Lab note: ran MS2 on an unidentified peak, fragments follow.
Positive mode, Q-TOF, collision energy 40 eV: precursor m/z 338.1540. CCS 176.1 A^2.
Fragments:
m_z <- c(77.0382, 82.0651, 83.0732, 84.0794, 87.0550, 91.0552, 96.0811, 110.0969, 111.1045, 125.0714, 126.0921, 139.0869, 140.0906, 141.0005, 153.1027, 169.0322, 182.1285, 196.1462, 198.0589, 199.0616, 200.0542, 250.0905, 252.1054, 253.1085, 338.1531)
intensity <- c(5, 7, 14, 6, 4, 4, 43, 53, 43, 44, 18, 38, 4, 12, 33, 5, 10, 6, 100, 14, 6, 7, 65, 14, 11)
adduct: [M+H]+
formula: C16H23N3O3S
name: 1-{1-[2-(benzenesulfonyl)ethyl]piperidin-4-yl}imidazolidin-2-one
smiles: O=C1NCCN1C1CCN(CCS(=O)(=O)c2ccccc2)CC1
